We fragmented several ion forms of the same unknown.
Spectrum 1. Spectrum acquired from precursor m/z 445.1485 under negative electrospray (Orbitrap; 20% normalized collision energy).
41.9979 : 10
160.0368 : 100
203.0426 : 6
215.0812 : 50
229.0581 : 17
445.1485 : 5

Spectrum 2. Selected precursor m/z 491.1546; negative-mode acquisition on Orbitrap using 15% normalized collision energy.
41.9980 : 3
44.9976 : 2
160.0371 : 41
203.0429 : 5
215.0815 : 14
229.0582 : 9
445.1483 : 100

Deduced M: 446.1558 from 445.1485 as [M-H]-, 446.1564 from 491.1546 as [M+HCOO]-.
Question: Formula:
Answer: C22H21F3N4O3
Question: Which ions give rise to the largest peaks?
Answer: from the [M+HCOO]- precursor, 445.1483 C22H20F3N4O3-
Question: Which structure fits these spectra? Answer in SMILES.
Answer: CCOc1ccc(-c2ccc(=O)n(CCNC(=O)Nc3ccc(C(F)(F)F)cc3)n2)cc1
